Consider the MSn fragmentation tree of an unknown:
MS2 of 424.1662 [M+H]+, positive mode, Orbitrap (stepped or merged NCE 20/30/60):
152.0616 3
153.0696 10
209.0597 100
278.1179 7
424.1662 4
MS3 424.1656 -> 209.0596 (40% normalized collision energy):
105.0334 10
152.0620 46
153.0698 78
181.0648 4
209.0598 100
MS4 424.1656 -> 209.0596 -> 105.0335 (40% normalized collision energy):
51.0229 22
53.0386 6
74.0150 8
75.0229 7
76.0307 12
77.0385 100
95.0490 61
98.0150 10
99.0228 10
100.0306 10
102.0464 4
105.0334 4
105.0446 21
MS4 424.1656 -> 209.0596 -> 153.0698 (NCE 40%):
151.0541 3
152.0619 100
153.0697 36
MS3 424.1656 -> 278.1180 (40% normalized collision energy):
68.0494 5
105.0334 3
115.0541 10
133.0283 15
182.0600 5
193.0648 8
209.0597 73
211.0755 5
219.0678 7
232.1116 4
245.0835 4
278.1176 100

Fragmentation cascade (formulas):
C26H22N3O3+ -(C12H13N3O)-> C14H9O2+ -(C7H4O)-> C7H5O+
C26H22N3O3+ -(C12H13N3O)-> C14H9O2+ -(C2O2)-> C12H9+
C26H22N3O3+ -(C8H6N2O)-> C18H16NO2+
Formula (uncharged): C26H21N3O3. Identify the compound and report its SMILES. c12ccccc1nc(OC1CCN(C(=O)c3ccccc3C(=O)c3ccccc3)C1)cn2.
